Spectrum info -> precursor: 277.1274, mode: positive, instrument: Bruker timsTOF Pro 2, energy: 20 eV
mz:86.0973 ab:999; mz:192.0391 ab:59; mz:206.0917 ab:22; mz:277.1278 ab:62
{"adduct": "[M+H]+", "formula": "C11H15F3N4O", "groups": "urea, pyrazole, trifluoromethyl", "smiles": "CCN(C(=O)Nc1cnn(CC(F)(F)F)c1)C1CC1"}
